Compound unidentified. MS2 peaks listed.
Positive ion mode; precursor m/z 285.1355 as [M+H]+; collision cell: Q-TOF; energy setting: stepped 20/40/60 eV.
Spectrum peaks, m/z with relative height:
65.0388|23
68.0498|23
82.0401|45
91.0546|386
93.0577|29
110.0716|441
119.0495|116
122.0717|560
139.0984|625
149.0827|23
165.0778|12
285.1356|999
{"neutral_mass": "284.1273", "fragments": "139.0984 C6H11N4+; 122.0717 C6H8N3+; 119.0495 C8H7O+; 110.0716 C5H8N3+; 91.0546 C7H7+; 82.0401 C3H4N3+", "diagnostic_ions": "91.0546 = benzyl/tropylium", "formula": "C15H16N4O2", "rdbe": "10", "groups": "amide; benzene ring", "name": "N-({5H,6H,7H-pyrrolo[2,1-c][1,2,4]triazol-3-yl}methyl)-2,3-dihydro-1-benzofuran-2-carboxamide", "smiles": "O=C(NCc1nnc2n1CCC2)C1Cc2ccccc2O1"}
